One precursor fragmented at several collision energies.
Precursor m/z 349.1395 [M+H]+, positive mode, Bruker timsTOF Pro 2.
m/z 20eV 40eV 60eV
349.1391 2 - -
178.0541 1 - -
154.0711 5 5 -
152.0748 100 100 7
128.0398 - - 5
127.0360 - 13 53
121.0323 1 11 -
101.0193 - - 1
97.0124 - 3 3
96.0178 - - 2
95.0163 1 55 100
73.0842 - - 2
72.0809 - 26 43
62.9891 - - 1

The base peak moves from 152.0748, C5H14NO2S+, at the lowest energy to 95.0163, C2H7O2S+, at the highest.
Q: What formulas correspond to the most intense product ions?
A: 152.0748 C5H14NO2S+, 127.0360 C7H5F2+, 121.0323 C4H9O2S+, 95.0163 C2H7O2S+, 72.0809 C4H10N+
Q: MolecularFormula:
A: C15H22F2N2O3S
Q: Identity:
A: 1-[2-(3,4-difluorophenyl)propyl]-3-(1-methanesulfonylpropan-2-yl)-3-methylurea
Q: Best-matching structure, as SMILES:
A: CC(CNC(=O)N(C)C(C)CS(C)(=O)=O)c1ccc(F)c(F)c1
